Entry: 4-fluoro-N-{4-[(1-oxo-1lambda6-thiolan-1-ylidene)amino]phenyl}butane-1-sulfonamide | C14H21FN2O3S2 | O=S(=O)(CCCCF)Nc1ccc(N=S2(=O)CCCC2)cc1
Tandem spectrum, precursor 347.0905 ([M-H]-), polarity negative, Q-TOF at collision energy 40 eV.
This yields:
mz & Intensity \\
90.9851 & 8 \\
105.0454 & 12 \\
119.0170 & 19 \\
131.0605 & 12 \\
139.0234 & 56 \\
152.0048 & 12 \\
153.0127 & 18 \\
157.0774 & 9 \\
158.0842 & 42 \\
159.0923 & 100 \\
269.0755 & 9 \\
291.0287 & 31 \\
Ion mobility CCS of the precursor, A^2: 196.6
